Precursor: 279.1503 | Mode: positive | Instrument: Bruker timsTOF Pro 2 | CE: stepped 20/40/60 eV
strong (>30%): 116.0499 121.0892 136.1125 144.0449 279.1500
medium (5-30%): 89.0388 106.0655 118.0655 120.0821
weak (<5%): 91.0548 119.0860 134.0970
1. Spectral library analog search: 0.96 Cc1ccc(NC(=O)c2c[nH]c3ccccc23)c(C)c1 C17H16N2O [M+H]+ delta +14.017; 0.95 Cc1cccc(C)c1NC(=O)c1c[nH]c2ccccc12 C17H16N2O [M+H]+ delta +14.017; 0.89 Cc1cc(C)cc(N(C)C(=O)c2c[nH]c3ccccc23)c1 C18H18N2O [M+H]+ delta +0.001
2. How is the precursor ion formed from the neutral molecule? [M+H]+
3. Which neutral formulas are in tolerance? C18H18N2O (+4.0 ppm), C13H24FO3P (-6.1 ppm), C10H22N4O3S (+6.3 ppm), C14H24ClFO2 (-6.7 ppm); 15 CHNOPSFCl formulas within 10 ppm
4. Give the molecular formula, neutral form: C18H18N2O
5. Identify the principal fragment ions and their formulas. 144.0449 C9H6NO+, 136.1125 C9H14N+, 134.0970 C9H12N+, 121.0892 C8H11N+, 120.0821 C8H10N+, 119.0860 C9H11+, 118.0655 C8H8N+, 116.0499 C8H6N+
6. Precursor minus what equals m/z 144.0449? C9H13N
7. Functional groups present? amide; benzene ring; indole
8. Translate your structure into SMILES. Cc1cc(C)c(NC(=O)c2c[nH]c3ccccc23)c(C)c1
